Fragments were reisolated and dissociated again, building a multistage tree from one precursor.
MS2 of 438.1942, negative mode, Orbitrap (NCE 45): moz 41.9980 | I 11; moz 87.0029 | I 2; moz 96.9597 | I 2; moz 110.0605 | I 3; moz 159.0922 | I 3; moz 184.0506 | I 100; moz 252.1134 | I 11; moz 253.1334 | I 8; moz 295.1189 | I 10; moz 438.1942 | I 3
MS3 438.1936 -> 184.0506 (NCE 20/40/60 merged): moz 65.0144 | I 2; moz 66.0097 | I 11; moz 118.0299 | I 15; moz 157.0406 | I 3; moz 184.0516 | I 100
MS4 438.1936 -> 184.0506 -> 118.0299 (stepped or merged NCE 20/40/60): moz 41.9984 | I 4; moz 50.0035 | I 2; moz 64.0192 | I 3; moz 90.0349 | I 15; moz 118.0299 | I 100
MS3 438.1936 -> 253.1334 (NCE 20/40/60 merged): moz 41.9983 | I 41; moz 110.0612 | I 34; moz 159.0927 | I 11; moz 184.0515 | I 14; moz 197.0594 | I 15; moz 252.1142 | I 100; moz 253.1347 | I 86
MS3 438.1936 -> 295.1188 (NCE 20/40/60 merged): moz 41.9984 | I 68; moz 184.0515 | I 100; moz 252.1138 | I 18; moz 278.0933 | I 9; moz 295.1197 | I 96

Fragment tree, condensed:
C26H24N5O2- -(C16H18N2O)-> C10H6N3O-
C26H24N5O2- -(C10H7N3O)-> C16H17N2O-
C26H24N5O2- -(C10H9N)-> C16H15N4O2-
{"adduct": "[M-H]-", "formula": "C26H25N5O2", "smiles": "O=C(NCCc1c[nH]c2ccccc12)C1CCN(c2ncnc3c2oc2ccccc23)CC1"}
